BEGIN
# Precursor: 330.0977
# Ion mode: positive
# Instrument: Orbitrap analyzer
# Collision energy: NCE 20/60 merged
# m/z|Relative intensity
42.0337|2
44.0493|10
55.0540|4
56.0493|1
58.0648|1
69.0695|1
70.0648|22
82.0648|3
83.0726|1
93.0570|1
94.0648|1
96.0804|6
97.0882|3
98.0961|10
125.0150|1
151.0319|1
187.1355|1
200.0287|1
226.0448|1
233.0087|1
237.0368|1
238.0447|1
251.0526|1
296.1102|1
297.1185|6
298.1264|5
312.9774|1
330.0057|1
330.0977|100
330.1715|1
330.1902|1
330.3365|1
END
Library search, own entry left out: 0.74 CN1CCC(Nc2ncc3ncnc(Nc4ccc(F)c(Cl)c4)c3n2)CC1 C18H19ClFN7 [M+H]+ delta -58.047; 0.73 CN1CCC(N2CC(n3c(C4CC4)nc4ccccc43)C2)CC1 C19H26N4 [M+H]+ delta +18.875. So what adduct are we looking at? [M+H]+. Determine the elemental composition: C18H19NOS2. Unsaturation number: 10. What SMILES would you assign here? CN1CCC(c2ccc3c(c2)CSc2sccc2C3=O)CC1.
